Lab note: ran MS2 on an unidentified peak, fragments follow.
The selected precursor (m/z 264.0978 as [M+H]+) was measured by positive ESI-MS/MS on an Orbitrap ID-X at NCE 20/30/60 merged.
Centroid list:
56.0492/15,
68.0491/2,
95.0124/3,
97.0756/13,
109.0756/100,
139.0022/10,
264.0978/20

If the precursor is [M+H]+, then M = 264.0978 - 1.0073 = 263.0905 Da.
The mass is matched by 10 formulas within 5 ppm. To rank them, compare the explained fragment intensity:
C12H13N3O4 -0.3 ppm, 100%
C7H14ClN7O2 +2.9 ppm, 100%
C10H15F2N3OS +0.5 ppm, 98%
C9H14FN3O5 -4.7 ppm, 93%
C13H14FN3S +4.9 ppm, 91%
Fragment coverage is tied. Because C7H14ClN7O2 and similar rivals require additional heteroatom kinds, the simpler C12H13N3O4 is chosen (-0.3 ppm; RDBE 8).
Taking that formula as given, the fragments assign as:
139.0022 C6H3O4+, loss of C6H11N3
109.0756 C6H9N2+, loss of C6H5NO4
97.0756 C5H9N2+, loss of C7H5NO4
Fragment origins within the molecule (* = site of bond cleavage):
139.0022 *C(=O)c1ccc(C(=O)O)o1
109.0756 *Cc1cnn(C)c1C
97.0756 *c1cnn(C)c1C
Annotation: O=C(NCc1cnn(C)c1C)c1ccc(C(=O)O)o1, C12H13N3O4
